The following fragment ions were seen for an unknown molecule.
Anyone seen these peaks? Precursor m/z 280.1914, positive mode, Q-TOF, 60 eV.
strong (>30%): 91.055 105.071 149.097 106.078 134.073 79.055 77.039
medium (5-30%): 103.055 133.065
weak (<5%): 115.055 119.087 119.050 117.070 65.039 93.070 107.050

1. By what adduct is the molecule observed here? [M+H]+
2. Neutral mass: 279.1834
3. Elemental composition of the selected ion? C16H26NO3+
4. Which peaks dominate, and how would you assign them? 149.097 C10H13O+, 105.071 C8H9+, 91.055 C7H7+
5. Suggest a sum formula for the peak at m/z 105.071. C8H9+
6. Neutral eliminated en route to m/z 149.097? C6H13NO2
7. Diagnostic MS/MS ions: 91.055 = benzyl/tropylium, 77.039 = phenyl
8. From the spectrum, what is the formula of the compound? C16H25NO3
9. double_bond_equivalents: 5
10. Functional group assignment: alcohol, methoxy, tertiary amine, benzene ring, pyrrolidine
11. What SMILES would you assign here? COc1c(C)cc(CN2CC(OC)CC2CO)cc1C
